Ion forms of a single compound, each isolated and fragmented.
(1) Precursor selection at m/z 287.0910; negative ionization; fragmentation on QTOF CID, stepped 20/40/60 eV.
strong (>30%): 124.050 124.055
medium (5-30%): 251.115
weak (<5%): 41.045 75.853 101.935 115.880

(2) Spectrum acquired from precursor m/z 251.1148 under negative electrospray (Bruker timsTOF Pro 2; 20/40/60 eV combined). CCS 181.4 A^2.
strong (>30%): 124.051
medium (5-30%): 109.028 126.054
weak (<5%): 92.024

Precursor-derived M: 252.1216 from 287.0910 as [M+Cl]-, 252.1221 from 251.1148 as [M-H]-.
FORMULA	C11H16N4O3
FRAGMENTS	from the [M-H]- precursor, 124.051 C5H6N3O-, 109.028 C6H5O2-, 92.024 C4H2N3-
SMILES	COc1nccc(NC(=O)NC2(CO)CCC2)n1
NAME	3-[1-(hydroxymethyl)cyclobutyl]-1-(2-methoxypyrimidin-4-yl)urea
